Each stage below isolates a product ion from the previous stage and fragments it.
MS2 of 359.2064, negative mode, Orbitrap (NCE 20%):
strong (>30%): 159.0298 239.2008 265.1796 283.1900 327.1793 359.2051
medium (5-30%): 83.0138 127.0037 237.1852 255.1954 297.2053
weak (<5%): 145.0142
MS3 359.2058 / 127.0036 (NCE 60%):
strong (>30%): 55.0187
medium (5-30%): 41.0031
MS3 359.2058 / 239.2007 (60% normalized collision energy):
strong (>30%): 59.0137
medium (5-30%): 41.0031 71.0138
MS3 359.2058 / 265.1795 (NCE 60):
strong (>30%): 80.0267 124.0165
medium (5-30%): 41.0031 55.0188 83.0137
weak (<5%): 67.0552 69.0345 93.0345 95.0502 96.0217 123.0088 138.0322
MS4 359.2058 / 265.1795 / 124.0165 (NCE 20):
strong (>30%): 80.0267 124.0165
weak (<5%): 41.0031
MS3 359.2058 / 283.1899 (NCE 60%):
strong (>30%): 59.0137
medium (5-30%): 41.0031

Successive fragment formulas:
C18H31O7-, minus C13H28O3 gives C5H3O4-
C18H31O7-, minus C3H4O5 gives C15H27O2-
C18H31O7-, minus C2H6O4 gives C16H25O3-, minus C10H21 gives C6H4O3-
C18H31O7-, minus C2H4O3 gives C16H27O4-
{"adduct": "[M-H]-", "formula": "C18H32O7", "smiles": "CCCCCCCCCCC(C(=O)O)C(O)(CCC(=O)OC)C(=O)O", "name": "(2S,3S)-3-decyl-2-hydroxy-2-(3-methoxy-3-oxopropyl)butanedioic acid"}
